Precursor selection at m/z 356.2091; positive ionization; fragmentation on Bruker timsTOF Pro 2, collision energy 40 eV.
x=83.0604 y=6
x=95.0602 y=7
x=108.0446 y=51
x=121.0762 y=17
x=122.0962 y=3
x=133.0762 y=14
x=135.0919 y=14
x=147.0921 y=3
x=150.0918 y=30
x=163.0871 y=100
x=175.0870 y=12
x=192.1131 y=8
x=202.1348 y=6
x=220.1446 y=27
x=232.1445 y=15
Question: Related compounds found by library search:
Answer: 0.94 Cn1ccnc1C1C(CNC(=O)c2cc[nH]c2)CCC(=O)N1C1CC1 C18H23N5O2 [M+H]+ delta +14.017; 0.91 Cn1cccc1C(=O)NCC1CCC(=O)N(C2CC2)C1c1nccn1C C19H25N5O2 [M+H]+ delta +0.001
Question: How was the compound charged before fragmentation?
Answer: [M+H]+
Question: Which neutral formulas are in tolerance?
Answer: C16H34FNO2S2 (+0.9 ppm), C19H25N5O2 (+2.8 ppm), C15H33NO6S (-2.9 ppm), C16H29N5O2S (-6.7 ppm); 33 CHNOPSFCl formulas within 10 ppm
Question: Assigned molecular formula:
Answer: C19H25N5O2
Question: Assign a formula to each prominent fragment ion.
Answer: 220.1446 C12H18N3O+, 163.0871 C9H11N2O+, 150.0918 C9H12NO+, 121.0762 C7H9N2+, 108.0446 C6H6NO+
Question: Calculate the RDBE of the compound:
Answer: 10
Question: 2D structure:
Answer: C(=O)(NCC1CCC(=O)N(C2CC2)C1c1nccn1C)c1cc[nH]c1C
